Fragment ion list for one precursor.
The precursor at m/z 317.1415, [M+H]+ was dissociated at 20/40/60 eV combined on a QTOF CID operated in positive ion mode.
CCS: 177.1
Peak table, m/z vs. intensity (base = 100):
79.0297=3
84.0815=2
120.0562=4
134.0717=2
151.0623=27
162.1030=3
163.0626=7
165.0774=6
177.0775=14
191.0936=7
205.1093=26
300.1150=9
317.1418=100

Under [M+H]+, neutral M equals 317.1415 - 1.0073 = 316.1342 Da.
Within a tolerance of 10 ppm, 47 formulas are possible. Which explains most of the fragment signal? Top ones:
C9H17FN10S -0.1 ppm, 100%
C18H21ClN2O -0.1 ppm, 100%
C16H17FN4O2 +2.1 ppm, 100%
C19H16N4O +5.7 ppm, 100%
No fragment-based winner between C16H17FN4O2 and C19H16N4O; C16H17FN4O2 is assigned (+2.1 ppm, RDBE 10).
So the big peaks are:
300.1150 C16H15FN3O2+, loss of ammonia (H3N)
177.0775 C8H9N4O+, loss of C8H9FO
165.0774 C7H9N4O+, loss of C9H9FO
162.1030 C9H12N3+, loss of C7H6FNO2
120.0562 C6H6N3+, loss of C10H12FNO2
Likely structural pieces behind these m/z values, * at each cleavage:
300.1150 *C(=O)c1ccc(N2CCC(Oc3ccc(F)cc3)CC2)nn1
162.1030 *c1ccc(N2CCC(*)CC2)nn1
Correct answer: N1(c2ccc(C(N)=O)nn2)CCC(Oc2ccc(F)cc2)CC1 with formula C16H17FN4O2
